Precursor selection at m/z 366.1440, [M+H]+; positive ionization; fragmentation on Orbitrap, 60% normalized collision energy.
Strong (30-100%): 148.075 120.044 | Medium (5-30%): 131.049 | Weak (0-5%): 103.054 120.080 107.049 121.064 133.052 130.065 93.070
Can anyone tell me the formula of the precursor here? C20H20N3O4+. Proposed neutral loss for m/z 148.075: C11H10N2O3. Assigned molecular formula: C20H19N3O4. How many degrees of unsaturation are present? 13. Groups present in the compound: lactam; benzene ring. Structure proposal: c1ccc(-c2noc(CN3C(=O)C(C)Oc4ccccc43)n2)c(OCC)c1. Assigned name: 4-{[3-(2-ETHOXYPHENYL)-1,2,4-OXADIAZOL-5-YL]METHYL}-2-METHYL-3,4-DIHYDRO-2H-1,4-BENZOXAZIN-3-ONE.
